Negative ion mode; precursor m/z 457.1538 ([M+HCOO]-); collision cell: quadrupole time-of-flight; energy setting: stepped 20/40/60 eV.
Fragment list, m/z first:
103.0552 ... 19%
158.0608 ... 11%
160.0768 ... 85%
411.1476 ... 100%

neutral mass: 412.1554
fragments: 411.1476 C23H24ClN2O3-; 160.0768 C10H10NO-; 103.0552 C8H7-
formula: C23H25ClN2O3
rdbe: 12
smiles: c1cc(C2(CNC(=O)C3CN(C)C(=O)c4ccccc43)CCOCC2)ccc1Cl
